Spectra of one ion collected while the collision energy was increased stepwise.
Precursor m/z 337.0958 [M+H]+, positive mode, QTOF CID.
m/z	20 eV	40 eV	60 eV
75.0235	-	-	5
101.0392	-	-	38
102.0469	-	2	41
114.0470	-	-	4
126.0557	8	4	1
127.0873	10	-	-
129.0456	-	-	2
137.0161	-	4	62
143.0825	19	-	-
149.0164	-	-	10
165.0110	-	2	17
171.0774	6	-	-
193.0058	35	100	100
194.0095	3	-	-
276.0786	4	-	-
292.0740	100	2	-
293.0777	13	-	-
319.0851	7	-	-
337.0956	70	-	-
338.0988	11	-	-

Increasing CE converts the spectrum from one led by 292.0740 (C15H15ClNO3+) to one led by 193.0058 (C10H6ClO2+).
Determine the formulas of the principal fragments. 292.0740 C15H15ClNO3+, 193.0058 C10H6ClO2+, 165.0110 C9H6ClO+, 149.0164 C9H6Cl+, 143.0825 C6H11N2O2+, 137.0161 C8H6Cl+, 127.0873 C6H11N2O+, 102.0469 C8H6+
What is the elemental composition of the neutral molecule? C16H17ClN2O4
SMILES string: c1ccc(Cl)c2oc(C(=O)N3CCCC(O)(C(N)=O)C3)c(C)c12
